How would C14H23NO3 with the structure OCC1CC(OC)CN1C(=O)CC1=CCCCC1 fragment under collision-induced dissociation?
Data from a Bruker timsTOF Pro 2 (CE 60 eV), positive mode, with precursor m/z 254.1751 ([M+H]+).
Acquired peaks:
BIG PEAKS (30-100%): 67.055 [C5H7+],77.039 [C6H5+],79.055 [C6H7+],80.050 [C5H6N+],82.066 [C5H8N+],95.086 [C7H11+]. MID-SIZE PEAKS (5-30%): 81.071 [C6H9+],93.070 [C7H9+].
